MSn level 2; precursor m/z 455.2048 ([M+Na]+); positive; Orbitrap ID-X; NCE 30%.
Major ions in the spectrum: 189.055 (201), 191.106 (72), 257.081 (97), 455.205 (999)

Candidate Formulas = C24H36Cl2F2 (-1.5 ppm), C24H32O7 (+1.8 ppm), C18H33N4O6P (+4.2 ppm), C17H35ClF2N4O2S (+4.3 ppm); 63 CHNOPSFCl formulas within 5 ppm
Formula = C24H32O7
Precursor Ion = C24H32NaO7+
Fragments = 191.106 C12H15O2+; 189.055 C11H9O3+
Class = Dibenzylbutane lignans
Np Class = Shikimates and Phenylpropanoids; Lignans
Groups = methoxy; benzene ring
Smiles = COCC(Cc1ccc(OC)c(OC)c1)C(COC)Cc1cc(OC)c2c(c1)OCO2
Name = Niranthin
